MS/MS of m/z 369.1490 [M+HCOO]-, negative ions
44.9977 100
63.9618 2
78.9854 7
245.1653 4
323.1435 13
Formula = C16H24N2O3S
Fragments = 323.1435 C16H23N2O3S-; 245.1653 C15H21N2O-; 78.9854 CH3O2S-
Smiles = Cc1cccc(N(CC(=O)NC2CCCC2)S(C)(=O)=O)c1C
Instrument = Orbitrap ID-X
Collision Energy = stepped or merged NCE 15/20/60
